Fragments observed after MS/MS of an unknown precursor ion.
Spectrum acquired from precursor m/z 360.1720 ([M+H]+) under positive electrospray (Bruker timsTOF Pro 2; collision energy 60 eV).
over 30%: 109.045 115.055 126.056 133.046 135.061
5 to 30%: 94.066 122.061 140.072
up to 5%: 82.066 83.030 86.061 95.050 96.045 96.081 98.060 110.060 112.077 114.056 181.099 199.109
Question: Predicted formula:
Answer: C19H22FN3O3
Question: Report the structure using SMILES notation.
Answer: CNC(=O)C1CC(=O)N(C2CN(C(=O)C3(c4ccc(F)cc4)CC3)C2)C1
